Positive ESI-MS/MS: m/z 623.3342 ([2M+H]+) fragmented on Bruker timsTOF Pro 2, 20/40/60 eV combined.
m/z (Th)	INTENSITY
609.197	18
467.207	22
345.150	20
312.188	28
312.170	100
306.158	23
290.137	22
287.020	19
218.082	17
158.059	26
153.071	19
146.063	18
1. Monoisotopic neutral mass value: 311.1634
2. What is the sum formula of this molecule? C18H21N3O2
3. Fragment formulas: 146.063 C9H8NO+
4. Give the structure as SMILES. Cc1noc(C)c1C(C)CNC(=O)c1cc2c(C)cccn2c1
